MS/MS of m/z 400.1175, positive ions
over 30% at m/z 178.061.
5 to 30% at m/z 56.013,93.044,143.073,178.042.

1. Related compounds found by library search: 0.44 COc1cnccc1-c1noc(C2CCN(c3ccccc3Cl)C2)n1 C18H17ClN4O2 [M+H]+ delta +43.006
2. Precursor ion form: [M+H]+
3. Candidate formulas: C19H18ClN5O3 (+1.0 ppm), C10H22F4N5O3PS (-3.7 ppm), C11H22ClF4N5O2S (-4.2 ppm); 81 CHNOPSFCl formulas within 5 ppm
4. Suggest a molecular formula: C19H18ClN5O3
5. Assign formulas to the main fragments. 178.061 C8H8N3O2+, 178.042 C10H9ClN+, 143.073 C10H9N+, 56.013 C2H2NO+
6. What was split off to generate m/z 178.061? C11H11ClN2O
7. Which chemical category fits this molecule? Indoles and derivatives / Indoles
8. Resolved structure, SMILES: Cc1nn(CC(=O)NCCc2c[nH]c3ccc(Cl)cc23)c(=O)c2noc(C)c12
9. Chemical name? N-[2-(5-CHLORO-1H-INDOL-3-YL)ETHYL]-2-{3,4-DIMETHYL-7-OXO-6H,7H-[1,2]OXAZOLO[3,4-D]PYRIDAZIN-6-YL}ACETAMIDE
10. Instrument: Orbitrap ID-X
11. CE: 60% (normalized)
